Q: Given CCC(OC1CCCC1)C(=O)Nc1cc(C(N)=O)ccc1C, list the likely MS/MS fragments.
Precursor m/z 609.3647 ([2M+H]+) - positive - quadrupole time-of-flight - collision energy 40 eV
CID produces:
m/z:127.112, ab:2, annotation:C8H15O+
m/z:151.087, ab:15, annotation:C8H11N2O+
m/z:176.107, ab:5, annotation:C11H14NO+
m/z:194.117, ab:2, annotation:C11H16NO2+
m/z:219.112, ab:2, annotation:C12H15N2O2+
m/z:220.097, ab:73, annotation:C12H14NO3+
m/z:237.123, ab:100, annotation:C12H17N2O3+
m/z:288.161, ab:4, annotation:C17H22NO3+
m/z:305.185, ab:5, annotation:C17H25N2O3+
Ion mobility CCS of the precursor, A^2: 259.6
